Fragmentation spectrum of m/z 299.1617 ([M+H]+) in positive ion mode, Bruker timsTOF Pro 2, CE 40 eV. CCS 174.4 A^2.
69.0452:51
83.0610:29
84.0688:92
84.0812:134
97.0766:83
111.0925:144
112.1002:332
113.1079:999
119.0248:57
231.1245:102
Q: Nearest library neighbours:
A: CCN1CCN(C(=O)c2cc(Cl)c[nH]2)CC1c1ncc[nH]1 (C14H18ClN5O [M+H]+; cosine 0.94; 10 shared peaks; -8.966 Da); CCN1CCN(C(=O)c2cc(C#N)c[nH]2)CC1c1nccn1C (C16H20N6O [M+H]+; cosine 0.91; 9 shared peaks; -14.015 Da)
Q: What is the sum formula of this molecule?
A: C15H18N6O
Q: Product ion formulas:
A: 113.1079 C6H13N2+; 112.1002 C6H12N2+; 111.0925 C6H11N2+
Q: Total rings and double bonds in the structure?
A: 10
Q: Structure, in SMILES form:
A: CCN1CCN(C(=O)c2cc(C#N)c[nH]2)CC1c1ncc[nH]1
